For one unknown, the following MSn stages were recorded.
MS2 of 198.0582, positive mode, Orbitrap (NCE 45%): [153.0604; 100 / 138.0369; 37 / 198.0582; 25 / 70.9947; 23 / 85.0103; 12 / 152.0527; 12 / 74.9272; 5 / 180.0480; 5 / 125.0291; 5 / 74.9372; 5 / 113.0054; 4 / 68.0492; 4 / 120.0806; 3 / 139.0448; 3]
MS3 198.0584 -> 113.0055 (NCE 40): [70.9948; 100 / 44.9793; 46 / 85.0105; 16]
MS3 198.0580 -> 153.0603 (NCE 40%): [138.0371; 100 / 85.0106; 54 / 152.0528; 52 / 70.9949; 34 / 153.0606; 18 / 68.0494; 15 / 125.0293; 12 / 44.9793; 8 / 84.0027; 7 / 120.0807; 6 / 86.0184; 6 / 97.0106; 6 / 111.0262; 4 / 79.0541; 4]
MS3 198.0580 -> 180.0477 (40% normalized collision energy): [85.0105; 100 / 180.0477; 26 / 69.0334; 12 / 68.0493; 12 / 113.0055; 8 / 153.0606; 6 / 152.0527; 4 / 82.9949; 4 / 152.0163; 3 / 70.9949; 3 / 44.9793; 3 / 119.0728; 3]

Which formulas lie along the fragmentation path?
C9H12NO2S+ -(CHO2)-> C8H11NS+
C9H12NO2S+ -(H2O)-> C9H10NOS+
Adduct	[M+H]+
Formula	C9H11NO2S
Smiles	Cc1nc(C2CC2)sc1CC(=O)O
